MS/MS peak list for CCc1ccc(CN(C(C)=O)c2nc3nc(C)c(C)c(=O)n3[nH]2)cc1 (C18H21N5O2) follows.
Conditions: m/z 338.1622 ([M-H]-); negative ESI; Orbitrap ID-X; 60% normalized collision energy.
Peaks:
strong (>30%): 177.0647
medium (5-30%): 107.0245 122.0479 154.0376 296.1508 [C16H18N5O-]
weak (<5%): 294.1352 [C16H16N5O-]
